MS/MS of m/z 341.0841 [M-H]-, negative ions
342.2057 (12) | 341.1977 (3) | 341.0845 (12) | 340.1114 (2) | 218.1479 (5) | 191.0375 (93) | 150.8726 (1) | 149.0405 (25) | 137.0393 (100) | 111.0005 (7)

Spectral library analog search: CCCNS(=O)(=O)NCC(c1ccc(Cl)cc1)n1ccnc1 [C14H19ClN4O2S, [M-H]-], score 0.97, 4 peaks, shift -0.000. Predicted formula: C14H19ClN4O2S. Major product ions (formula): 137.0393 C3H9N2O2S-, 111.0005 C6H4Cl-. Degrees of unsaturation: 7. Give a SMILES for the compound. CC(C)NS(=O)(=O)NCC(c1ccc(Cl)cc1)n1ccnc1. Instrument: Bruker timsTOF Pro 2. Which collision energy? 20 eV. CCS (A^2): 200.8.
